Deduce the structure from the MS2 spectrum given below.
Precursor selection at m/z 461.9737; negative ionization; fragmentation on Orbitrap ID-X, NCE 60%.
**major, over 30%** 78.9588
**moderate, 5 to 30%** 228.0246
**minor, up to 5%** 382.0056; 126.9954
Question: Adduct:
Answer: [M-H]-
Question: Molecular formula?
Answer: C15H9ClF6NO5P
Question: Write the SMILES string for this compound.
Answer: c1(OP(=O)(O)O)ccc(Cl)cc1C(=O)Nc1cc(C(F)(F)F)cc(C(F)(F)F)c1
